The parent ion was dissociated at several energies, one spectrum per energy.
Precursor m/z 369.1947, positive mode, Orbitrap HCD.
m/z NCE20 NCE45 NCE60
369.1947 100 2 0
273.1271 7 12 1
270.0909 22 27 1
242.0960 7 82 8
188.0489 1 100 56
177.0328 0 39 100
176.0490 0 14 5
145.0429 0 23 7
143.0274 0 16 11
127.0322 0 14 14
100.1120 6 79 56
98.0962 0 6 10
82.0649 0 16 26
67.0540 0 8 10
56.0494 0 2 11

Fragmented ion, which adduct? [M+H]+. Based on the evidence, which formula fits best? C17H28N4O3S. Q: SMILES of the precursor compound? CCn1cnc(S(=O)(=O)N2CCC(C(=O)N3CCC(C)CC3)CC2)c1.
